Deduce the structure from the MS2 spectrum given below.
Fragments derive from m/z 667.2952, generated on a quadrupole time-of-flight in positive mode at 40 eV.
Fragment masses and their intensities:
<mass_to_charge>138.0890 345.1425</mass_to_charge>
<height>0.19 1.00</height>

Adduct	[2M+Na]+
Neutral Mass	322.1529
Precursor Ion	C32H44N4NaO10+
Formula	C16H22N2O5
Groups	ester; alcohol; methoxy; urea; benzene ring
Smiles	COC(=O)c1ccc(NC(=O)N(C)C2(CO)CCC2)c(OC)c1
